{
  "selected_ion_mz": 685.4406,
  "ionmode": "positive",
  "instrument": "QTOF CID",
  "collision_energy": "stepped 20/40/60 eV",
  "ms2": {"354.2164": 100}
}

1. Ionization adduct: [2M+Na]+
2. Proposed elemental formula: C19H29N3O2
3. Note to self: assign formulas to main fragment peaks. 354.2164 C19H29N3NaO2+
